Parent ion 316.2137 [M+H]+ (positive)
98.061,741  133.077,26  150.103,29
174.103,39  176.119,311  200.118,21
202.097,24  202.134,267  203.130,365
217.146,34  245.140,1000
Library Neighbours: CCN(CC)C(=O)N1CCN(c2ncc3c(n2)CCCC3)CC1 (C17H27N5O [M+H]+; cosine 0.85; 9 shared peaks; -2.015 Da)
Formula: C17H25N5O
Neutral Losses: C4H9N (pyrrolidine) to 245.140
Name: 2-[4-(pyrrolidine-1-carbonyl)piperazin-1-yl]-5,6,7,8-tetrahydroquinazoline
Smiles: O=C(N1CCCC1)N1CCN(c2ncc3c(n2)CCCC3)CC1
Instrument: Bruker timsTOF Pro 2
Collision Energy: 40 eV
Ccs: 172.1
